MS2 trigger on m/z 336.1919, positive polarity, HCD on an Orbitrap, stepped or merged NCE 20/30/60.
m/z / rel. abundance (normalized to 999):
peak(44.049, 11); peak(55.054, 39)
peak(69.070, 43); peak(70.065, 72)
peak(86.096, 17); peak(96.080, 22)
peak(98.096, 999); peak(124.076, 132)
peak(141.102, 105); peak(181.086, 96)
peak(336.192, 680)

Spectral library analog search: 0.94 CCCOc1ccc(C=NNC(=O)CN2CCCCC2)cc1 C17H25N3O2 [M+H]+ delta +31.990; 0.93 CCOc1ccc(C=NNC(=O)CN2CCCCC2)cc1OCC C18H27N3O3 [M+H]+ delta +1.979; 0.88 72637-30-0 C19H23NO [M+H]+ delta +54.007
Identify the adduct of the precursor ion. [M+H]+
Based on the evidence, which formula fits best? C17H25N3O4
Assign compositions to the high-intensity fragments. 141.102 C7H13N2O+, 124.076 C7H10NO+, 98.096 C6H12N+, 70.065 C4H8N+, 69.070 C5H9+, 55.054 C4H7+
Detected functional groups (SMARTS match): amide; methoxy; tertiary amine; benzene ring; piperidine
Which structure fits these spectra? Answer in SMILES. COc1cc(C=NNC(=O)CN2CCCCC2)cc(OC)c1OC
